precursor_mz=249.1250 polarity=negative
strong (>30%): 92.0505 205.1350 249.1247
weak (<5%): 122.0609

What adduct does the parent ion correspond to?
[M-H]-
Formula:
C13H18N2O3
Losses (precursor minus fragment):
CO2 (carbon dioxide) to 205.1350
Which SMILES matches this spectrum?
Cc1cncc(C(=O)NC(CC(C)C)C(=O)O)c1
MS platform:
Bruker timsTOF Pro 2
Energy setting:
20 eV
Collision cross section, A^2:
165.2
